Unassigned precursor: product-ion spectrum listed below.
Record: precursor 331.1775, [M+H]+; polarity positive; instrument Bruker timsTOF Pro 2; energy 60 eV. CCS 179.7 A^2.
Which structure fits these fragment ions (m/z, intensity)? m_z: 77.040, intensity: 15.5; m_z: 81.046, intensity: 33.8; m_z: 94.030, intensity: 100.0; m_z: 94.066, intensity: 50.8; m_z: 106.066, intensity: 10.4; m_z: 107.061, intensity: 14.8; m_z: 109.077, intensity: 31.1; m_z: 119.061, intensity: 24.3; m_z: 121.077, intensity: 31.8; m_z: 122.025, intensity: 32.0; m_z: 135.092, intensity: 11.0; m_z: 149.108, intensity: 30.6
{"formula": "C17H22N4O3", "smiles": "CCn1cc(C2OCCCC2CNC(=O)c2ncccc2O)cn1"}
